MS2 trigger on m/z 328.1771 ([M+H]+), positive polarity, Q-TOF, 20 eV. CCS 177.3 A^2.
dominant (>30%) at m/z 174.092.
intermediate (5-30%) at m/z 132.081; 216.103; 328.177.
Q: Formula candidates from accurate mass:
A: C17H21N5O2 (+0.9 ppm), C12H21F4N5O (+4.9 ppm), C17H26FNO2S (+9.2 ppm), C14H25N5O2S (-9.4 ppm); 29 CHNOPSFCl formulas within 10 ppm
Q: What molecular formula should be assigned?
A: C17H21N5O2
Q: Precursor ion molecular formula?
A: C17H22N5O2+
Q: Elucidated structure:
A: CC(=O)N1CCc2ccccc2C1CC(=O)NCc1cnnn1C
Q: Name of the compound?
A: 2-(2-acetyl-1,2,3,4-tetrahydroisoquinolin-1-yl)-N-[(1-methyl-1H-1,2,3-triazol-5-yl)methyl]acetamide
